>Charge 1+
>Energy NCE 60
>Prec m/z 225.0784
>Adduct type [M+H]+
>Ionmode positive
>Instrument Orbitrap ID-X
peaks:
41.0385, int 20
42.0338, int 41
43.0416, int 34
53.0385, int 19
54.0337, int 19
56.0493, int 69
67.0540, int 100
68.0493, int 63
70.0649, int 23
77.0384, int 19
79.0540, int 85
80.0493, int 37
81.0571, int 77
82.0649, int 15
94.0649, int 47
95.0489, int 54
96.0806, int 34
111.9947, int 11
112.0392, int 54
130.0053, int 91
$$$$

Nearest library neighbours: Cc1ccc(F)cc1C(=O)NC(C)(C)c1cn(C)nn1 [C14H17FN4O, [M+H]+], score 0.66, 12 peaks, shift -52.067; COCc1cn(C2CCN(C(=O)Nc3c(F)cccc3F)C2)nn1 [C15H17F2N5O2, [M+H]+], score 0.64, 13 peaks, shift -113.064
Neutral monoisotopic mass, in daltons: 224.0716
Candidate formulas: C9H9FN4O2 (+0.8 ppm), C11H13ClN2O (-2.3 ppm), C8H16O5S (-3.2 ppm), C6H10F2N4O3 (-4.3 ppm); 6 CHNOPSFCl formulas within 5 ppm
Assigned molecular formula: C11H13ClN2O
Compound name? Ropanicant
Top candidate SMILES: Clc1ccc(OCC2CC3CC3N2)cn1
